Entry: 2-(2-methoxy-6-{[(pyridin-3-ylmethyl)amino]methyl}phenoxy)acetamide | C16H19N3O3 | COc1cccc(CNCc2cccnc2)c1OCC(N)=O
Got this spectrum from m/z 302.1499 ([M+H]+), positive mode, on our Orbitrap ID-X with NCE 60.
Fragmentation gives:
MZ | abundance % | assignment
:--- | :--- | :---
79.0538 | 4.6 | C6H7+
81.0694 | 6.9 | C6H9+
91.0538 | 5.6 | C7H7+
94.0409 | 2.9 | 
107.0487 | 3.4 | C7H7O+
109.0644 | 10.4 | C7H9O+
109.0754 | 2.2 | C6H9N2+
122.0358 | 5.3 | 
137.0593 | 100.0 | C8H9O2+
